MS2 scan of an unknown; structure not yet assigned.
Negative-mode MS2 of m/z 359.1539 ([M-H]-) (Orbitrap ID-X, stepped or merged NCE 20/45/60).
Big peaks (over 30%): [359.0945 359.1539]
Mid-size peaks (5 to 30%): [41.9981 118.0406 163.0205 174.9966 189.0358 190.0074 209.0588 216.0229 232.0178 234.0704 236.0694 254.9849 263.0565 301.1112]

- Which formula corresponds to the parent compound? C18H24N4O2S
- Candidate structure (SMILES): NC1CCCC(C(=O)Nc2ccc3nc(N4CCOCC4)sc3c2)C1
